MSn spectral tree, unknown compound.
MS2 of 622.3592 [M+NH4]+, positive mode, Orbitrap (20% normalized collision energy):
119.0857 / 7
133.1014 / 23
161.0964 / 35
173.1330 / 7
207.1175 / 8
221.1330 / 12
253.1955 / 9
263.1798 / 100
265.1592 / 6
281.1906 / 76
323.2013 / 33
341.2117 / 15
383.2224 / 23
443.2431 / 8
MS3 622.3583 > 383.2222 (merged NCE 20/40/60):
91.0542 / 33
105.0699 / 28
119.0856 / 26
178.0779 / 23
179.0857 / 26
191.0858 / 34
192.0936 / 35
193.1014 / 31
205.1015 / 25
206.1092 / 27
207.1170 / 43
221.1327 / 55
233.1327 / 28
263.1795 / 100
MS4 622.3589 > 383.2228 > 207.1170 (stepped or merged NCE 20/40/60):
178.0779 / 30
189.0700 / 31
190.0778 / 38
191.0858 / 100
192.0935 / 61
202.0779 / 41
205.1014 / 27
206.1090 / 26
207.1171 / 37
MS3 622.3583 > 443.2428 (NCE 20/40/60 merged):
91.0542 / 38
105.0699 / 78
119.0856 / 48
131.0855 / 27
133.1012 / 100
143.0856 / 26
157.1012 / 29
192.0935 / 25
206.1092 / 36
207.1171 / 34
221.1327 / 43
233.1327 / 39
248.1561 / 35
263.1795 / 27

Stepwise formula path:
C33H52NO10+ -(C9H21NO6)-> C24H31O4+
C33H52NO10+ -(C7H17NO4)-> C26H35O6+
FORMULA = C33H48O10
SMILES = C=C1C(OC(C)=O)CCC2(C)C(OC(C)=O)C(OC(C)=O)C3=C(C)CC(OC(=O)C(C)CC)C(C(OC(C)=O)C12)C3(C)C
